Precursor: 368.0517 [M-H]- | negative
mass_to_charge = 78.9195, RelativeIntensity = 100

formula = C16H20BrNO4
diagnostic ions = 78.9195 = bromide
smiles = CC1CC(C(=O)N(CCC(=O)O)Cc2cccc(Br)c2)CO1
instrument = Bruker timsTOF Pro 2
collision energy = 60 eV
ccs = 184.8
